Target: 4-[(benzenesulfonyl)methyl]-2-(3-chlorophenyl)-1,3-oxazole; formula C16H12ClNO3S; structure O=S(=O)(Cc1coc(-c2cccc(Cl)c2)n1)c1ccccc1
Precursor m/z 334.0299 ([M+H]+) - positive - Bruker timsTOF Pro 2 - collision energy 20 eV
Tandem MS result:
137.016 121
164.027 161
192.022 999
334.030 270
CCS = 174.3
